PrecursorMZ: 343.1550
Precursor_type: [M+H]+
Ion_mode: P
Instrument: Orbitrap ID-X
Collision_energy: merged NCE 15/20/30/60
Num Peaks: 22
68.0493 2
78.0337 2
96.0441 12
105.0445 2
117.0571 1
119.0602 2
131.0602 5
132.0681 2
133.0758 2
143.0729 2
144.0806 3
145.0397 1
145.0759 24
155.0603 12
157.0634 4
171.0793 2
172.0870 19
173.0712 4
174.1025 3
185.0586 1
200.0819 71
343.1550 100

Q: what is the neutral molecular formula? C21H18N4O. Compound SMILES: CCc1c(C(=O)Nc2cccc3ccccc23)cnn1-c1ccccn1.
